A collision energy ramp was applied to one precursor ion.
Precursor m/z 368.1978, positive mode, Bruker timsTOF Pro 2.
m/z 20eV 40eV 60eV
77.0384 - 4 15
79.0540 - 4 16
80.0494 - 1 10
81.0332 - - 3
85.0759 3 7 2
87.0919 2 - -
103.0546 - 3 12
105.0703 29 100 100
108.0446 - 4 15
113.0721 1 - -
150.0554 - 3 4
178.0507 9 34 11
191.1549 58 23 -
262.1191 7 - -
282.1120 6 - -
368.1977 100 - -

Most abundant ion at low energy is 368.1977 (C21H26N3O3+); at high energy it is 105.0703 (C8H9+).
Question: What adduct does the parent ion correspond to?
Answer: [M+H]+
Question: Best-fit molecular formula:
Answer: C21H25N3O3
Question: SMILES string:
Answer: CC(=O)Nc1ccc(O)c(C(=O)N2CCN(Cc3cccc(C)c3)CC2)c1
